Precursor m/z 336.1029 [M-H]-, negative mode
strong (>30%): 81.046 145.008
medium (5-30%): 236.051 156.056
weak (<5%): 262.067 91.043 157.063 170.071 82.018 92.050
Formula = C15H19N3O4S
Fragments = 262.067 C12H12N3O2S-; 236.051 C10H10N3O2S-; 145.008 C4H5N2O2S-; 91.043 C6H5N-; 81.046 C4H5N2-
Smiles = CCC(Cc1ccc(NS(=O)(=O)c2ccnn2C)cc1)C(=O)O
Name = 2-{[4-(1-methyl-1H-pyrazole-5-sulfonamido)phenyl]methyl}butanoic acid
Instrument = Bruker timsTOF Pro 2
Collision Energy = 60 eV
Ccs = 180.0
